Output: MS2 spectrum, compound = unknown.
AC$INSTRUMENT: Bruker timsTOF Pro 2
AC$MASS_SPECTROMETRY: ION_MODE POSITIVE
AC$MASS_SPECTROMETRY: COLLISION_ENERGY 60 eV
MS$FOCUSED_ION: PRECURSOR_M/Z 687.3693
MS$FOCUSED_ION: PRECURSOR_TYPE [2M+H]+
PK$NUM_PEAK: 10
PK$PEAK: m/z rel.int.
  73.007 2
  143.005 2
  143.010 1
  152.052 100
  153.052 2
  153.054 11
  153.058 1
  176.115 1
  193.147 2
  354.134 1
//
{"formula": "C18H22FN5O", "smiles": "CNc1ccc(C(=O)N2CCC(n3ncc4c3CNC4)CC2)cc1F"}
